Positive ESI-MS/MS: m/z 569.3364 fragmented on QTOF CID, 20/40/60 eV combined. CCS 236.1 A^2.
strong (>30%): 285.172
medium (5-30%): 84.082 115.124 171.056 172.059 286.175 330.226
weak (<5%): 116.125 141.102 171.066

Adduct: [2M+H]+
Formula: C16H20N4O
Smiles: CNCC1CCN(C(=O)c2c[nH]nc2-c2ccccc2)C1
